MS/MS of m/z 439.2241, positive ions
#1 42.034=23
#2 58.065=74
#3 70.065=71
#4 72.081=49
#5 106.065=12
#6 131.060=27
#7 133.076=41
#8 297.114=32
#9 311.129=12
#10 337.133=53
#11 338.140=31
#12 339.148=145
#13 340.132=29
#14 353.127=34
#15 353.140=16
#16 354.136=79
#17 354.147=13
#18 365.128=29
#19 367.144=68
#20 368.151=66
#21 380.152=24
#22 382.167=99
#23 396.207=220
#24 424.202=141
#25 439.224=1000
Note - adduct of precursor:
[M+H]+
Elemental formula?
C26H26N6O
Write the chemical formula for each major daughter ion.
424.202 C25H24N6O+; 382.167 C23H20N5O+; 354.136 C21H16N5O+
What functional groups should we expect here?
methoxy, tertiary amine, aniline nitrogen, benzene ring, piperazine, imidazole
Canonical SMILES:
COc1ccc(-c2nc3ccc(-c4nc5ccc(N6CCN(C)CC6)cc5[nH]4)cc3[nH]2)cc1
Instrument:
Orbitrap ID-X, MSn scans merged into one pseudo-MS2
Which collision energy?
NCE 20/40/60 merged
